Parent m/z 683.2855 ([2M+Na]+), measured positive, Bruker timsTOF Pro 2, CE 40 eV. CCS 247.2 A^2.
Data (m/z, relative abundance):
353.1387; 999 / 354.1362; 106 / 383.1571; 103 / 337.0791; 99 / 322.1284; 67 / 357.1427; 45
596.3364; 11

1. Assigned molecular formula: C17H19FN4O2
2. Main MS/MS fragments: 353.1387 C17H19FN4NaO2+
